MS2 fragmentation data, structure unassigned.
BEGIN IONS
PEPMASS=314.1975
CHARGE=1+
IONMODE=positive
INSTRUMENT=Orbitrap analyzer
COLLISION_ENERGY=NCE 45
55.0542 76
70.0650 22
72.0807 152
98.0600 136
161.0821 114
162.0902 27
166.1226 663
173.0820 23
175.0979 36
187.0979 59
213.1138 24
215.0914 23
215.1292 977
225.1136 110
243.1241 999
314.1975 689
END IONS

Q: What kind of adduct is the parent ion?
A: [M+H]+
Q: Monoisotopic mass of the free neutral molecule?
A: 313.1903
Q: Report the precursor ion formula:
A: C17H24N5O+
Q: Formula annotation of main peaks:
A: 243.1241 C13H15N4O+; 225.1136 C13H13N4+; 215.1292 C12H15N4+; 166.1226 C10H16NO+; 161.0821 C8H9N4+; 98.0600 C5H8NO+; 72.0807 C4H10N+; 55.0542 C4H7+
Q: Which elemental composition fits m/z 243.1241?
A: C13H15N4O+
Q: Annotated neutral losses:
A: C4H9N (pyrrolidine) to 243.1241
Q: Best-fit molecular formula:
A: C17H23N5O
Q: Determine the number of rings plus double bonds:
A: 9
Q: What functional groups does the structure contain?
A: amide, pyridine, piperidine, pyrrolidine, pyrazole
Q: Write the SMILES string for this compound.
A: Cn1ncc2c(N3CCC(C(=O)N4CCCC4)CC3)ccnc21
